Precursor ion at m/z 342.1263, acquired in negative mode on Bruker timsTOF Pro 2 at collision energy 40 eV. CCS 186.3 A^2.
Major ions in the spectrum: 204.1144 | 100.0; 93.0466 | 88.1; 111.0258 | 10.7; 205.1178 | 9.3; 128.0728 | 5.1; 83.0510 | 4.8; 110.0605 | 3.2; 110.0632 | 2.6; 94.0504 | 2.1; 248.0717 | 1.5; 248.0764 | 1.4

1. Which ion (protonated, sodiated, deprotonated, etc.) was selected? [M-H]-
2. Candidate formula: C18H18FN3O3
3. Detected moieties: amide; phenol; benzene ring; pyridine; piperidine; aryl fluoride
4. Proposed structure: O=C(Nc1ccccn1)C1CCCN(C(=O)c2ccc(O)c(F)c2)C1
